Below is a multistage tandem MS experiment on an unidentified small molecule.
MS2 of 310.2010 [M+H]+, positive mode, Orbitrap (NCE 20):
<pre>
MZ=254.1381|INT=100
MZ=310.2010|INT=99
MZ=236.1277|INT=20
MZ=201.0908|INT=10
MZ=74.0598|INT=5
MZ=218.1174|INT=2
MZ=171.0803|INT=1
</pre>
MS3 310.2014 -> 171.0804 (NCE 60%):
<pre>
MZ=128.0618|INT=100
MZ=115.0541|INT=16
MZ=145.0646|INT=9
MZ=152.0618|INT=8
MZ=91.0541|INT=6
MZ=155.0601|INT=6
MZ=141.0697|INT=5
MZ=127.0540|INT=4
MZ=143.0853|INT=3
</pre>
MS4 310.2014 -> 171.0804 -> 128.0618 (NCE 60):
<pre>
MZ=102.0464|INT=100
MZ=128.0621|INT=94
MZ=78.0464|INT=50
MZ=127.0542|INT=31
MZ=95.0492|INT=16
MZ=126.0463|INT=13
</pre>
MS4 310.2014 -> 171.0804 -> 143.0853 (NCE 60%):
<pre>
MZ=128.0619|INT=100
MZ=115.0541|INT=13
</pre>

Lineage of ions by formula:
C17H28NO4+ -(C5H17NO3)-> C12H11O+ -(C2H3O)-> C10H8+
C17H28NO4+ -(C5H17NO3)-> C12H11O+ -(CO)-> C11H11+
1. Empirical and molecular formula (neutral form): C17H27NO4
2. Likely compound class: Tetralins
3. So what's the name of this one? nadolol
4. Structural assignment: CC(C)(C)NCC(O)COc1cccc2c1CC(O)C(O)C2
